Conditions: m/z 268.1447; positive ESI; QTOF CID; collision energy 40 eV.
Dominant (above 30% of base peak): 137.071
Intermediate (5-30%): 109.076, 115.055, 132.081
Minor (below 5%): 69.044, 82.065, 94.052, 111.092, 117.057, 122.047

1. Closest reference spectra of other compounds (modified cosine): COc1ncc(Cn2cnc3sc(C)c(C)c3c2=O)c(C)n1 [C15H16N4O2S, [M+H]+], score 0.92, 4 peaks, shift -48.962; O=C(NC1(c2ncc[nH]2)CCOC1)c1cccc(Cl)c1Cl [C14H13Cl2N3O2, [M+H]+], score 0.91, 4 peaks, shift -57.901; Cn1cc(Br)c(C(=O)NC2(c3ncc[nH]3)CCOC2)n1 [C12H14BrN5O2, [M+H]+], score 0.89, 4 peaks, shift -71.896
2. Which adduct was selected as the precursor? [M+H-NH3]+
3. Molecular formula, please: C16H20N4O
4. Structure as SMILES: CC(C)c1nc(C(=O)NC2Cc3ccccc3C2N)c[nH]1
5. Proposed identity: N-[(1R,2R)-1-amino-2,3-dihydro-1H-inden-2-yl]-2-(propan-2-yl)-1H-imidazole-4-carboxamide
